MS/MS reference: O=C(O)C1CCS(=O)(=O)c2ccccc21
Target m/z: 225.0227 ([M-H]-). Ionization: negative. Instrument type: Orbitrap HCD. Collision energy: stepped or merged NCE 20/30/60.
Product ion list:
181.033:999[C9H9O2S-] 117.071:205[C9H9-] 78.986:50[CH3O2S-] 63.962:211[O2S-]
